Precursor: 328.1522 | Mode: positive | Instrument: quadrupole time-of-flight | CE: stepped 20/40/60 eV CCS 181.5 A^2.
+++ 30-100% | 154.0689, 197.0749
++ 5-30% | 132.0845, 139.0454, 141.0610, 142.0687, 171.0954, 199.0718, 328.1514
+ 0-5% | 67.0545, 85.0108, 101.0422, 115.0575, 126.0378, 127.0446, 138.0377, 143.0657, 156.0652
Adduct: [M+H]+
Formula: C15H25N3OS2
Smiles: CCc1nc(CCNC(=O)NC2CCC(SC)C2)sc1C
